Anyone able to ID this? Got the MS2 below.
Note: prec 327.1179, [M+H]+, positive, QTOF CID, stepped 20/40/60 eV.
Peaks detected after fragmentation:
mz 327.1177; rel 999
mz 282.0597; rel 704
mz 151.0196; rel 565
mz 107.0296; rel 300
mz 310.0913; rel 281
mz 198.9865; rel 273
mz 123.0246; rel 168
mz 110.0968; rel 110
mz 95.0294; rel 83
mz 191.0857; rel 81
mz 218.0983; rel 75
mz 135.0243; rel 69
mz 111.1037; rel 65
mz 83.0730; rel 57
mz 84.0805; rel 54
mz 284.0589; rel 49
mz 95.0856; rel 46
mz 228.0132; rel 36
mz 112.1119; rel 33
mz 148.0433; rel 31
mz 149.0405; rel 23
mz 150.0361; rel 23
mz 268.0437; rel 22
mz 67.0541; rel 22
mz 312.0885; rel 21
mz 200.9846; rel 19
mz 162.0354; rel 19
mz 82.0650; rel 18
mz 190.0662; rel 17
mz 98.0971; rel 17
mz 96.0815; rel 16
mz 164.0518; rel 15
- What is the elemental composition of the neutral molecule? C15H19FN2O3S
- Tentative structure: c1cc(F)cc2cc(S(=O)(=O)N3CCCCC3CCN)oc12
